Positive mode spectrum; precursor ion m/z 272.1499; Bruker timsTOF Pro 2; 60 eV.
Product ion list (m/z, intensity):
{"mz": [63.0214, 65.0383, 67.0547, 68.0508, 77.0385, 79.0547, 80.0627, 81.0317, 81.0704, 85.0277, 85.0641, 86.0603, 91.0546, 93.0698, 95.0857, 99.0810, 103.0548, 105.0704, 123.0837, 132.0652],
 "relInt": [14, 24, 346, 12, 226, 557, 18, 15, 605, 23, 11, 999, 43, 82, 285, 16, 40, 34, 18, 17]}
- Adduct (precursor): [M+H]+
- What's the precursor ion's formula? C13H22NO5+
- Formula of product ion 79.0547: C6H7+
- Best-fit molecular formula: C13H21NO5
- Substructure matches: carboxylic acid, amide, morpholine
- SMILES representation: CC1CCC(CCC(=O)N2CCOCC2C(=O)O)O1
- Compound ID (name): 4-[3-(5-methyloxolan-2-yl)propanoyl]morpholine-3-carboxylic acid
